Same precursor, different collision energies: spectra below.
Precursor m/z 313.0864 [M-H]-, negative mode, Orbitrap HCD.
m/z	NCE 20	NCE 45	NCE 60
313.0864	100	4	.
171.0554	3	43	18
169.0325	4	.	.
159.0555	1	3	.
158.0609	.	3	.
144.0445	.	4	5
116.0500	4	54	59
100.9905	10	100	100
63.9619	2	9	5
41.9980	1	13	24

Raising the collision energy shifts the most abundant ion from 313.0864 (C16H14ClN4O-) to 100.9905 (C3H2ClN2-).
- Fragment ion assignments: 171.0554 C10H7N2O-; 116.0500 C8H6N-; 100.9905 C3H2ClN2-; 41.9980 CNO-
- What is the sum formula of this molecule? C16H15ClN4O
- Structure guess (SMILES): c1ccc2[nH]c(C(=O)N3CC(Cn4cc(Cl)cn4)C3)cc2c1
